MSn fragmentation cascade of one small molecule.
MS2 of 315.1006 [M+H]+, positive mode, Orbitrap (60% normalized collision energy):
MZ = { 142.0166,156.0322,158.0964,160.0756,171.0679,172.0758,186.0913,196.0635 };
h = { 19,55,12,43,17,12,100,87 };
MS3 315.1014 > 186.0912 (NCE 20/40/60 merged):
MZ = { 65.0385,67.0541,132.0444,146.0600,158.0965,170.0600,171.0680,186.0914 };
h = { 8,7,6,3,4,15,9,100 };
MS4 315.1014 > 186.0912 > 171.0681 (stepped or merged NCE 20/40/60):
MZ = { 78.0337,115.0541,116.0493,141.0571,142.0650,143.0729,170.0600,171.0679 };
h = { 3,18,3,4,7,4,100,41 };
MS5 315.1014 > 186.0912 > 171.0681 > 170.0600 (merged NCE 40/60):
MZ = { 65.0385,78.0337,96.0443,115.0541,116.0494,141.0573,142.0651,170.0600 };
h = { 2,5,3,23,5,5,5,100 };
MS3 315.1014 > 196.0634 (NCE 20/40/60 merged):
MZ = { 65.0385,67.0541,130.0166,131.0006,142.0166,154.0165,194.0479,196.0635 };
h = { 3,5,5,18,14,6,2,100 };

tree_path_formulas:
C16H16ClN4O+ -(C4H4ClN3)-> C12H12NO+ -(CH3)-> C11H9NO+ -(H)-> C11H8NO+
C16H16ClN4O+ -(C7H5NO)-> C9H11ClN3+
Based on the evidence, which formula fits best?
C16H15ClN4O
Give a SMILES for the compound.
Clc1cnc(N2CCCC(c3nc4ccccc4o3)C2)nc1
